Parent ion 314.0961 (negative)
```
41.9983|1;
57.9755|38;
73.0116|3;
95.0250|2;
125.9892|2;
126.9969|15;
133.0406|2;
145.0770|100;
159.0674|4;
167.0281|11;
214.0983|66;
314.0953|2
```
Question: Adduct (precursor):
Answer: [M-H]-
Question: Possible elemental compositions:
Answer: C18H18ClNO2 (+2.4 ppm), C16H17N3O2S (-2.4 ppm), C17H18NO3P (+3.0 ppm); 24 CHNOPSFCl formulas within 5 ppm
Question: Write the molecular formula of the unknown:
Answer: C16H17N3O2S
Question: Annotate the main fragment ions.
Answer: 167.0281 C7H7N2OS-; 126.9969 C4H3N2OS-
Question: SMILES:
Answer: O=C(CC1CSc2nccc(=O)n21)Nc1c(C)cccc1C
Question: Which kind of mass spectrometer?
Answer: Orbitrap ID-X, MSn scans merged into one pseudo-MS2
Question: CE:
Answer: merged NCE 20/30/40/60
